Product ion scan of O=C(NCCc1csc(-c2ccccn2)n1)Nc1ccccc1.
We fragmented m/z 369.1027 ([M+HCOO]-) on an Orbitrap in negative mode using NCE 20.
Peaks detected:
44.998 1.00
230.039 0.15 [C11H8N3OS-]
92.050 0.06 [C6H6N-]
323.098 0.02 [C17H15N4OS-]
